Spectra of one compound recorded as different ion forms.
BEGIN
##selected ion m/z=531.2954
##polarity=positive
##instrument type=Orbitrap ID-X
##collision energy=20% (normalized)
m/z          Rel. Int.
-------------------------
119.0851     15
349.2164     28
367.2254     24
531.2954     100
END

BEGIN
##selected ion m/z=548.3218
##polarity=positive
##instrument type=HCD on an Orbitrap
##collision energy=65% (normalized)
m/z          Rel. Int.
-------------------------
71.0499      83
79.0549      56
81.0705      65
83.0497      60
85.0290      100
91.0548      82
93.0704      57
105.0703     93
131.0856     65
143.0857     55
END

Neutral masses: 530.2881 from 531.2954 as [M+H]+, 530.2880 from 548.3218 as [M+NH4]+.
Q: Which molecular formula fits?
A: C30H42O8
Q: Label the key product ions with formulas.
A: from the [M+H]+ precursor, 367.2254 C24H31O3+; 349.2164 C24H29O2+; 119.0851 C9H11+
Q: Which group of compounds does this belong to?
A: Lipids and lipid-like molecules > Steroids and steroid derivatives > Steroid lactones
Q: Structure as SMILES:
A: CC1OC(OC2C=C3CCC4C(CCC5(C)C(c6ccc(=O)oc6)CCC45O)C3(C)CC2)C(O)C(O)C1O
Q: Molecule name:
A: proscillaridin
